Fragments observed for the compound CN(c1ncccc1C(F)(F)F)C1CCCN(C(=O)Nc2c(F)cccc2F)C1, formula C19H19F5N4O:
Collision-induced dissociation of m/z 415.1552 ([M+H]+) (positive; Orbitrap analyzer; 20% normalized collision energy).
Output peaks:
  415.1592[0.13]
  286.1174[0.37] [C13H15F3N3O+]
  260.1383[0.83]
  239.1004[1.00]
  84.0808[0.76] [C5H10N+]
